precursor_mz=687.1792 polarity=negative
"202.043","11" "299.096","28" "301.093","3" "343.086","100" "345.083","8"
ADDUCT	[2M-H]-
FORMULA	C18H17ClN2O3
PRECURSOR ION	C36H33Cl2N4O6-
SMILES	Clc1ccc2nc(C3CC3)cc(C(=O)N3CCC(C(=O)O)C3)c2c1
NAME	1-(6-chloro-2-cyclopropylquinoline-4-carbonyl)pyrrolidine-3-carboxylic acid
INSTRUMENT	Bruker timsTOF Pro 2
COLLISION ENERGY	40 eV
CCS	256.5
